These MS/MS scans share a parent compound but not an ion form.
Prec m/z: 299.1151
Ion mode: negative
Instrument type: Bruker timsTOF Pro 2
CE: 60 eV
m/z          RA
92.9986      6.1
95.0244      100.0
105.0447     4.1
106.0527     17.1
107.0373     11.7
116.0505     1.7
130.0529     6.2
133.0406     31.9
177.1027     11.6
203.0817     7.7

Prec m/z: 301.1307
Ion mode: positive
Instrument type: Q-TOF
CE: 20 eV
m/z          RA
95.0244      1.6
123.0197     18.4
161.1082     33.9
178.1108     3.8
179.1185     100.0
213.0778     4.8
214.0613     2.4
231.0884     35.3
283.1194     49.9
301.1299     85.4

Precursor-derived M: 300.1224 from 299.1151 as [M-H]-, 300.1234 from 301.1307 as [M+H]+.
What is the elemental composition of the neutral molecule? C15H16N4O3
Product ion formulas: from the [M+H]+ precursor, 283.1194 C15H15N4O2+; 231.0884 C11H11N4O2+; 179.1185 C10H15N2O+; 161.1082 C10H13N2+; 123.0197 C5H3N2O2+
What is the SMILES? CC(C)C(=O)Nc1ccc(NC(=O)c2ccc(=O)[nH]n2)cc1
Molecule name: N-[4-(2-methylpropanamido)phenyl]-6-oxo-1,6-dihydropyridazine-3-carboxamide
